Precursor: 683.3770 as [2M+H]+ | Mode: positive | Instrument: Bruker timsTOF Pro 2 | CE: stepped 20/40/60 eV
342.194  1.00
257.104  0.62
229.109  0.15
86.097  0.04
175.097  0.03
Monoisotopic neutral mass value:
341.1852
Molecular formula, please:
C18H23N5O2
Fragment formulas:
342.194 C18H24N5O2+; 257.104 C13H13N4O2+; 229.109 C12H13N4O+; 86.097 C5H12N+
Identify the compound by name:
N-[5-(4-methylphenyl)-4H-1,2,4-triazol-3-yl]-1-(2-methylpropyl)-5-oxopyrrolidine-3-carboxamide
Propose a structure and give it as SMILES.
Cc1ccc(-c2nnc(NC(=O)C3CC(=O)N(CC(C)C)C3)[nH]2)cc1
